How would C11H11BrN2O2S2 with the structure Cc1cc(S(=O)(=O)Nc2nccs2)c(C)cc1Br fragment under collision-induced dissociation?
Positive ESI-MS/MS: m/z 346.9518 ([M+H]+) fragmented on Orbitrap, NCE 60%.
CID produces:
strong (>30%): 182.9803 [C8H8Br+] 104.0616 [C8H8+] 100.0085 [C3H4N2S+]
medium (5-30%): 210.9868 103.0538 [C8H7+] 78.0460 72.9976 57.9869
